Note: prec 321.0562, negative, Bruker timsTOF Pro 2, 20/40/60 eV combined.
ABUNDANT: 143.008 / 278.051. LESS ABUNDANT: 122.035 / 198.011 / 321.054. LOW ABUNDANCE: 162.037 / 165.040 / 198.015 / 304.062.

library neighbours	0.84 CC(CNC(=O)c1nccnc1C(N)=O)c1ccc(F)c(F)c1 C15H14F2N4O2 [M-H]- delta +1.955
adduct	[M-H]-
formula	C14H12ClFN4O2
precursor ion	C14H11ClFN4O2-
neutral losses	CHNO (isocyanic acid) to 278.051
smiles	O=C(N)c1nccnc1C(=O)NCCc1ccc(F)cc1Cl
